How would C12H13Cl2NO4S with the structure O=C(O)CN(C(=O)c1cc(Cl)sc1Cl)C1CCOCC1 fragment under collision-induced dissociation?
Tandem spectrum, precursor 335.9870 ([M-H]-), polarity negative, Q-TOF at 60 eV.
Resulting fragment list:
79.9714 <0.13>  105.9756 <0.10>  107.9904 <0.05>  114.9408 <1.00>  135.9860 <0.15>  143.9461 <0.04>  170.9549 <0.31>  256.0157 <0.02>
